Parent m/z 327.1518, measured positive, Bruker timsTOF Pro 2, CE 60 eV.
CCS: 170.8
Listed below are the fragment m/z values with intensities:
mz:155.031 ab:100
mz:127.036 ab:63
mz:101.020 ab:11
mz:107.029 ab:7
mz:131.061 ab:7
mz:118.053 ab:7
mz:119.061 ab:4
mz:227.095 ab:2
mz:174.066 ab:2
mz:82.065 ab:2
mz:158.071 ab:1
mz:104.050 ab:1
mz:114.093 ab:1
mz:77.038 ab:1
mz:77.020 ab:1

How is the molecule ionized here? [M+H]+
Neutral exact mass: 326.1442
Identify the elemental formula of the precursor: C16H21F2N2O3+
Main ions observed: 155.031 C8H5F2O+, 127.036 C7H5F2+, 107.029 C7H4F+
Which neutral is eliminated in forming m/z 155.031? C8H16N2O2
Determine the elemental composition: C16H20F2N2O3
What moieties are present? amide; methoxy; benzene ring; pyrrolidine; aryl fluoride
Identify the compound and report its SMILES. CNC(=O)C1(COC)CCCN1C(=O)c1cc(C)c(F)cc1F
